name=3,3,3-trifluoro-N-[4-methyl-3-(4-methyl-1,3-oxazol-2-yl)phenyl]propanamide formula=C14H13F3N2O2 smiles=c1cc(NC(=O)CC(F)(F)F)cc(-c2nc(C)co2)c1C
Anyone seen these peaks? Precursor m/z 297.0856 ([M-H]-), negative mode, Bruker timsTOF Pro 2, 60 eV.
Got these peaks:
(82.029, 28%) <C4H4NO->|(82.037, 21%)|(129.047, 50%)|(131.062, 80%)|(141.045, 76%) <C9H5N2->|(141.069, 24%)|
(142.027, 19%)|(157.042, 100%)|(170.049, 23%) <C10H6N2O->|(171.056, 18%) <C10H7N2O->|(183.059, 51%)|(184.060, 31%)
Ion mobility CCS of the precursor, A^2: 169.6
